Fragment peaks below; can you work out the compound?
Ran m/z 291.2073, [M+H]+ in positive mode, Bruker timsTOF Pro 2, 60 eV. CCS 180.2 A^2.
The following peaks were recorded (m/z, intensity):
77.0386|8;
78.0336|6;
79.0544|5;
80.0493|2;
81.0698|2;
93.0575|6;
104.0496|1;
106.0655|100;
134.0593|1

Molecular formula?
C17H26N2O2
Proposed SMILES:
C(=O)(CCc1ccncc1)NC(CO)CC1CCCCC1
Title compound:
N-(1-cyclohexyl-3-hydroxypropan-2-yl)-3-(pyridin-4-yl)propanamide
